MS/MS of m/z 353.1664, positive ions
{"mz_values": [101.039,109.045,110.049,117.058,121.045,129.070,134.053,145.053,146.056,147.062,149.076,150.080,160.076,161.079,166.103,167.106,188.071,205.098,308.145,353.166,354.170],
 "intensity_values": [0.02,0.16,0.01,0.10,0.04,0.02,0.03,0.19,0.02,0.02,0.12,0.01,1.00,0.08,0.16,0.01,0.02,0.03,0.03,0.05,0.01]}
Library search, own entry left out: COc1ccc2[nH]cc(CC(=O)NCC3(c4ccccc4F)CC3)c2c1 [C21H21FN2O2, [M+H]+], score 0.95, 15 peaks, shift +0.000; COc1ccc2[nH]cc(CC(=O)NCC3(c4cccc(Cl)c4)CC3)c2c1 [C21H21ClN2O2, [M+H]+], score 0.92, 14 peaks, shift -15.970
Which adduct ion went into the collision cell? [M+H]+
Formulas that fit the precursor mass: C21H21FN2O2 (+1.2 ppm), C14H29N2O4PS (+1.6 ppm), C11H22F2N8OS (-4.0 ppm); 59 CHNOPSFCl formulas within 10 ppm
From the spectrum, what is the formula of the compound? C21H21FN2O2
Elucidated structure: COc1ccc2[nH]cc(CC(=O)NCC3(c4cccc(F)c4)CC3)c2c1
Proper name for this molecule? N-{[1-(3-fluorophenyl)cyclopropyl]methyl}-2-(5-methoxy-1H-indol-3-yl)acetamide
Instrument: Bruker timsTOF Pro 2
Collision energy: stepped 20/40/60 eV
CCS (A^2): 182.7
